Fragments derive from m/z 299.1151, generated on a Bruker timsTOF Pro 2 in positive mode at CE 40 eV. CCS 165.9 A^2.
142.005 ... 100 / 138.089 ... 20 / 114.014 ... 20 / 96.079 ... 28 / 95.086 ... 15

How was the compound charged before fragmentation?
[M+H]+
Deduce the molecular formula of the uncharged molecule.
C14H19ClN2O3
Please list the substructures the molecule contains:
carboxylic acid, amide, piperidine, aryl chloride
Structure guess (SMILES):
Cn1cc(Cl)cc1C(=O)N1CCCC(CCC(=O)O)C1
